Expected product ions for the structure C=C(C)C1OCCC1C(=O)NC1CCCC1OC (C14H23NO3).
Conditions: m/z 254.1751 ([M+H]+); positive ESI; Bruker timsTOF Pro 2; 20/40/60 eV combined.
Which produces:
Big peaks [over 30%]	67.0553,84.0819,95.0861,97.0654,113.0966,152.1077,222.1497
Mid-size peaks [5 to 30%]	254.1765
CCS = 157.2
